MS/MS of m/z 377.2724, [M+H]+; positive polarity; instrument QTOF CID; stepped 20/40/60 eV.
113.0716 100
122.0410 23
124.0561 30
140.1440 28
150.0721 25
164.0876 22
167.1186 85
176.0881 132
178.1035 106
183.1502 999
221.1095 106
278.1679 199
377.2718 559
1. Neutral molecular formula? C21H33FN4O
2. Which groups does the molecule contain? tertiary amine, aniline nitrogen, urea, benzene ring, piperidine, pyrrolidine, aryl fluoride
3. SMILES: CC1CCCCN1C(C)CNC(=O)NCC1CCN(c2ccc(F)cc2)C1
